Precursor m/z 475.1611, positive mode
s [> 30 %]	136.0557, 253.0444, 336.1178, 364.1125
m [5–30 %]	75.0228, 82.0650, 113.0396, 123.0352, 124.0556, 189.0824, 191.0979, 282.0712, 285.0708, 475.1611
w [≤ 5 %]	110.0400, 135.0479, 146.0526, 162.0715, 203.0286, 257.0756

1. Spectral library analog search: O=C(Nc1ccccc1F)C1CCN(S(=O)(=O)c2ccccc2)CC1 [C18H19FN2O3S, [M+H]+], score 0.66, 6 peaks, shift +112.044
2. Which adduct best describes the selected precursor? [M+H]+
3. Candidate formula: C23H24F2N4O3S
4. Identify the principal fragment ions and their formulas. 364.1125 C17H19FN3O3S+; 253.0444 C11H10FN2O2S+; 136.0557 C8H7FN+
5. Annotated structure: Cc1nn(-c2ccc(F)cc2)c(C)c1S(=O)(=O)N1CCC(C(=O)Nc2ccccc2F)CC1
6. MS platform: Orbitrap ID-X, MSn scans merged into one pseudo-MS2
7. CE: NCE 20/30/40/60 merged
